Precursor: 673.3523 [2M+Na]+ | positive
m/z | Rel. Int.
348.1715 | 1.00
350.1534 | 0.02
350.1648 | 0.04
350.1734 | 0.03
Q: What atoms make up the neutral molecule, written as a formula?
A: C16H27N3O2S
Q: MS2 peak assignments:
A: 348.1715 C16H27N3NaO2S+
Q: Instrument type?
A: Bruker timsTOF Pro 2
Q: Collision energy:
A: 20 eV
Q: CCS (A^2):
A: 255.2
